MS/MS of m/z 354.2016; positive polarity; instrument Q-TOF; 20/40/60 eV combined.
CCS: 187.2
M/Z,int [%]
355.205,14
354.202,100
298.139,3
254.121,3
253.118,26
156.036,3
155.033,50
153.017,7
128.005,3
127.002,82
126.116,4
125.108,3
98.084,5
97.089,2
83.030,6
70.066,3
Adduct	[M+H]+
Candidate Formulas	C18H28FN3OS (+1.7 ppm), C17H30ClF2NO2 (+2.9 ppm), C10H27N9O3S (-4.1 ppm), C16H32ClNO5 (-7.3 ppm), C17H36ClNS2 (-9.8 ppm); 36 CHNOPSFCl formulas within 10 ppm
Formula	C18H28FN3OS
Fragments	253.118 C13H18FN2S+; 155.033 C8H8FS+; 127.002 C6H4FS+
Name	N-tert-butyl-2-(4-{2-[(4-fluorophenyl)sulfanyl]ethyl}piperazin-1-yl)acetamide
Smiles	CC(C)(C)NC(=O)CN1CCN(CCSc2ccc(F)cc2)CC1
